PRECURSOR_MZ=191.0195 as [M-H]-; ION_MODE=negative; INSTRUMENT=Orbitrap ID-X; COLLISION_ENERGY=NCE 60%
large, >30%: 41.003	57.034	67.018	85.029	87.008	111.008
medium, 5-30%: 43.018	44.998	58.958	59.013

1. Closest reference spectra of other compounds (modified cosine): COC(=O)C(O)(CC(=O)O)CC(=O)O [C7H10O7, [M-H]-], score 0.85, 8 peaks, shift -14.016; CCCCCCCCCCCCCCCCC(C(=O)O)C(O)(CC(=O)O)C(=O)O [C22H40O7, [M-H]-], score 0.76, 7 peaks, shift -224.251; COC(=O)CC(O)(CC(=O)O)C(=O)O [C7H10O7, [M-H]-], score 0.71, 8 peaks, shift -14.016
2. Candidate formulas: C7H7ClF2N2 (+1.0 ppm), C6H8O7 (-1.2 ppm), C5H3F3N4O (+4.6 ppm)
3. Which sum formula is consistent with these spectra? C6H8O7
4. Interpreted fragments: 111.008 C5H3O3-; 87.008 C3H3O3-; 85.029 C4H5O2-; 57.034 C3H5O-; 41.003 C2HO-
5. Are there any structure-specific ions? 59.013 = acetate or sugar cross-ring ion
6. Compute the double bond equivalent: 3
7. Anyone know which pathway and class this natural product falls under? Fatty acids > Fatty Acids and Conjugates
8. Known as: citric acid
9. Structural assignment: O=C(O)CC(O)(CC(=O)O)C(=O)O
